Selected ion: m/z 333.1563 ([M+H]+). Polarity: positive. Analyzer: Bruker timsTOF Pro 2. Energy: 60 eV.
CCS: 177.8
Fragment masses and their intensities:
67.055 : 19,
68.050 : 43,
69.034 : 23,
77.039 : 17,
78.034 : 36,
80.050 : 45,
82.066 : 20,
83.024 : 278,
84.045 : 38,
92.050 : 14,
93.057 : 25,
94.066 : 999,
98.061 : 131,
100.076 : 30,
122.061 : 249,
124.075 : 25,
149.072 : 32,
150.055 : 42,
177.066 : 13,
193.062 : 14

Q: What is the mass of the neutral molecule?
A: 332.1485
Q: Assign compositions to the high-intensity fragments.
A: 122.061 C7H8NO+, 94.066 C6H8N+, 83.024 C3H3N2O+
Q: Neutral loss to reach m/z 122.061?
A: C9H13N3O3
Q: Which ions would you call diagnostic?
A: 100.076 = methylene-morpholinium
Q: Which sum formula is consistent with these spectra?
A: C16H20N4O4
Q: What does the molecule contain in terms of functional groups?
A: amide, morpholine
Q: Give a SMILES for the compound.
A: Cc1noc(C2C(C)OCCN2C(=O)c2oc(C3CC3)nc2C)n1
